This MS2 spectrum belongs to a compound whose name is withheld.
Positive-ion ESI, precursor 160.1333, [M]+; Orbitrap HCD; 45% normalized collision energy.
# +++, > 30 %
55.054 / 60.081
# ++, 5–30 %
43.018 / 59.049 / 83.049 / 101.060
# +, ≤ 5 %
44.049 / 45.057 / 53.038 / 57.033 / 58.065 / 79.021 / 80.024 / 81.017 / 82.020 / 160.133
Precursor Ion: C8H18NO2+
Fragments: 101.060 C5H9O2+, 83.049 C5H7O+, 60.081 C3H10N+, 59.049 C3H7O+, 58.065 C3H8N+, 55.054 C4H7+, 44.049 C2H6N+, 43.018 C2H3O+
Neutral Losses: C3H9N (trimethylamine) to 101.060
Diagnostic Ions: 60.081 = protonated trimethylamine; 58.065 = dimethyliminium
Formula: C8H18NO2+
Class: Lipids and lipid-like molecules > Fatty Acyls
Groups: carboxylic acid, quaternary ammonium
Smiles: C[N+](C)(C)CCCCC(=O)O
Name: delta-Valerobetaine
